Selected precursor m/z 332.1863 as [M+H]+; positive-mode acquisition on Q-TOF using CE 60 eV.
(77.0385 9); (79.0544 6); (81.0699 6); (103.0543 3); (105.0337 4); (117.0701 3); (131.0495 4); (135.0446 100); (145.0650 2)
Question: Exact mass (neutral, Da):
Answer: 331.1784
Question: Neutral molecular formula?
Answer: C19H25NO4
Question: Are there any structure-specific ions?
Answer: 77.0385 = phenyl
Question: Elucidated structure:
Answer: O=C(N1CCC(O)CC1)C1(c2ccc3c(c2)OCO3)CCCCC1
